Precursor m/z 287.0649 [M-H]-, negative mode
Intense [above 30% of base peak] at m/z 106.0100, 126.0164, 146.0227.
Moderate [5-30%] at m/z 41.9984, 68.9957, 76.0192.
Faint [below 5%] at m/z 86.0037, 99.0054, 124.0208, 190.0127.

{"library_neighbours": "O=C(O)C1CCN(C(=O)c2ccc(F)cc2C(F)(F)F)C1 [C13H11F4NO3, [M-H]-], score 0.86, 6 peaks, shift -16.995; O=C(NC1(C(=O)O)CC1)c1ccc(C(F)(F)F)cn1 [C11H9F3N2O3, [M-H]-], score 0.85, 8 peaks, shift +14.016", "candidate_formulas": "C12H11F3N2O3 (0.0 ppm), C18H12N2S (+0.2 ppm), C10H8N8O3 (+0.8 ppm), C8H10F2N8S (+1.6 ppm), C6H12F3N6O2P (+3.6 ppm); 26 CHNOPSFCl formulas within 5 ppm", "formula": "C12H11F3N2O3", "fragments": "146.0227 C6H3F3N-, 126.0164 C6H2F2N-, 106.0100 C6HFN-", "diagnostic_ions": "41.9984 = cyanate", "smiles": "O=C(O)C1CCN(C(=O)c2ccc(C(F)(F)F)cn2)C1", "instrument": "Orbitrap ID-X", "collision_energy": "NCE 60"}
